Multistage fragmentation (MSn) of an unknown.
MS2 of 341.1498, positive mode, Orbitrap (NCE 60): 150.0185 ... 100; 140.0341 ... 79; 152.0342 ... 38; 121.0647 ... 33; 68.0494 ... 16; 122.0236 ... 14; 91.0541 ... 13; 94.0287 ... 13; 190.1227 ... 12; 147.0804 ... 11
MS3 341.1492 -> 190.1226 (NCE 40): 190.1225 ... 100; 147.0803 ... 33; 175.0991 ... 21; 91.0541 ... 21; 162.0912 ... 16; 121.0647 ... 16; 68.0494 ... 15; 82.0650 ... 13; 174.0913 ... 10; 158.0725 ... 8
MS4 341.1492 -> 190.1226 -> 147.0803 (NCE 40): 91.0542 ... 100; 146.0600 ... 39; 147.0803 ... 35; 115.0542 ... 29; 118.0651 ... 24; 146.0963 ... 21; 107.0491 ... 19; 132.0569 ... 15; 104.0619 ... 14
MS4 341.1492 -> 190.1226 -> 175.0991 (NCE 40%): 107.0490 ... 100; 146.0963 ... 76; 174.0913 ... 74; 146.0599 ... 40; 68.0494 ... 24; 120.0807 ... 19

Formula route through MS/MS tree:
C19H21N2O4+ -(C7H5NO3)-> C12H16NO+ -(C2H5N)-> C10H11O+
C19H21N2O4+ -(C7H5NO3)-> C12H16NO+ -(CH3)-> C11H13NO+
Adduct	[M+H]+
Formula	C19H20N2O4
Smiles	COc1cccc(CC2CCCN2C(=O)c2cncc(C(=O)O)c2)c1
